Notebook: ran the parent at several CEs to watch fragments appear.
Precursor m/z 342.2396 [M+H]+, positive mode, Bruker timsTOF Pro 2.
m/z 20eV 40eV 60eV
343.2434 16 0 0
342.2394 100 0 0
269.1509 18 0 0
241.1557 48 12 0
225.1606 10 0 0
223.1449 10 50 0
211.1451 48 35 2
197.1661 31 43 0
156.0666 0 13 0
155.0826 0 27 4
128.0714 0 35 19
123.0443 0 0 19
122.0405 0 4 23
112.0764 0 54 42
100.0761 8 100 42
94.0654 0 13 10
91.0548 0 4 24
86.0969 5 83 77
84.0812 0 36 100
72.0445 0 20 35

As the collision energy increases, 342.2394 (C17H32N3O4+) gives way to 84.0812 (C5H10N+) as the dominant ion.
fragments	269.1509 C13H21N2O4+; 241.1557 C12H21N2O3+; 225.1606 C12H21N2O2+; 223.1449 C12H19N2O2+; 211.1451 C11H19N2O2+; 197.1661 C11H21N2O+; 156.0666 C7H10NO3+; 155.0826 C7H11N2O2+
formula	C17H31N3O4
smiles	C1CC(C(=O)NC(C(=O)O)C(C)(C)C)CN(C(=O)N(CC)CC)C1
